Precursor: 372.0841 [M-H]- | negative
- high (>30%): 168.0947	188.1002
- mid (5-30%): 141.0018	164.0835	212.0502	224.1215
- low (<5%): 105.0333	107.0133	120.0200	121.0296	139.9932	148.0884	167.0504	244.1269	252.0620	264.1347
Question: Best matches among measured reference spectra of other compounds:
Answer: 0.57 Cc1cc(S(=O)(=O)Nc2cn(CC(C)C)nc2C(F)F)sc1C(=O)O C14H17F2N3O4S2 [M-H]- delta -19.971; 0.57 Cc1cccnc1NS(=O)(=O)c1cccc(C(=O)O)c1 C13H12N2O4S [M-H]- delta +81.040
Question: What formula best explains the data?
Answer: C15H17F2N3O4S
Question: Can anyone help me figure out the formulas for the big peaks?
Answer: 252.0620 C8H12F2N3O2S-; 212.0502 C8H10N3O2S-; 188.1002 C8H12F2N3-; 168.0947 C8H11FN3-; 141.0018 C6H5O2S-
Question: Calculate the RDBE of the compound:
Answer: 8
Question: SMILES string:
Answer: CC(C)Cn1cc(NS(=O)(=O)c2cccc(C(=O)O)c2)c(C(F)F)n1
Question: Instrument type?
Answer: Bruker timsTOF Pro 2
Question: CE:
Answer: 40 eV
Question: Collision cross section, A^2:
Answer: 182.4
